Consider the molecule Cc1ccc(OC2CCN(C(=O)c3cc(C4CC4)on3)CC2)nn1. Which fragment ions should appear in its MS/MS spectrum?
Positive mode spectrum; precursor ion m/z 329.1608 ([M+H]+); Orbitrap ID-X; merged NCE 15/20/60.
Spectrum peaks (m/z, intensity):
Strong, >30% | 219.113 [C12H15N2O2+],165.066 [C8H9N2O2+],69.033 [C4H5O+],154.050
Medium, 5-30% | 67.054 [C5H7+],111.055 [C5H7N2O+],110.060 [C6H8NO+],55.054 [C4H7+],82.065 [C5H8N+]
Weak, <5% | 153.066 [C7H9N2O2+],84.081 [C5H10N+],329.161 [C17H21N4O3+]
